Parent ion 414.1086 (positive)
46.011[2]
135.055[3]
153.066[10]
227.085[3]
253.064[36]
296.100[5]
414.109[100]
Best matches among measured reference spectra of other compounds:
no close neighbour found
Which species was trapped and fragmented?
[M+H]+
Which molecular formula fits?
C18H18F3N3O3S
Degrees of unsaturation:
10
Structure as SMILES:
C1CCc2c1nn(C1CCS(=O)(=O)C1)c2C(=O)Nc1ccccc1C(F)(F)F
Which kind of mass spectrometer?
Orbitrap ID-X
CE:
NCE 20%
